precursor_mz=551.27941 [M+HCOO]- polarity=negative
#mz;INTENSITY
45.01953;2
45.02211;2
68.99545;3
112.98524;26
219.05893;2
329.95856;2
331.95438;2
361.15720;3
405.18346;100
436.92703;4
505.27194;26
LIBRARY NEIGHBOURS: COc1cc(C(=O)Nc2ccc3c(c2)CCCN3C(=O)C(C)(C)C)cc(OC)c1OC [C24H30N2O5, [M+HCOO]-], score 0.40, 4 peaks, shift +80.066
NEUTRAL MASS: 506.2814
CANDIDATE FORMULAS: C27H42N2O5S (-0.5 ppm), C33H37F3O (+3.1 ppm), C32H39FO4 (-4.0 ppm); 93 CHNOPSFCl formulas within 5 ppm
FORMULA: C27H42N2O5S
SMILES: CC(=Cc1csc(C)n1)C1CC2OC2(C)CCCC(C)C(O)C(C)C(=O)C(C)(C)C(O)CC(=O)N1
NAME: Ixabepilone
INSTRUMENT: Orbitrap ID-X
COLLISION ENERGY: NCE 20%
